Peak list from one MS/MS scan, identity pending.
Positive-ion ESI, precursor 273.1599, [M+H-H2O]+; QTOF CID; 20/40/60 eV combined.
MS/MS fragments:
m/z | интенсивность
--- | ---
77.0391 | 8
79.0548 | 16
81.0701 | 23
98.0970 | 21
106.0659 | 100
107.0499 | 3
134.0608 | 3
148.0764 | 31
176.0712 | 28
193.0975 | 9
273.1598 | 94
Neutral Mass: 290.1630
Precursor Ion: C16H21N2O2+
Fragments: 176.0712 C10H10NO2+; 148.0764 C9H10NO+; 106.0659 C7H8N+; 98.0970 C6H12N+; 81.0701 C6H9+
Diagnostic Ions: 77.0391 = phenyl
Formula: C16H22N2O3
Rdbe: 7
Groups: amide, alcohol, benzene ring
Smiles: CC(=O)Nc1ccc(CC(=O)NC2CCC(O)CC2)cc1
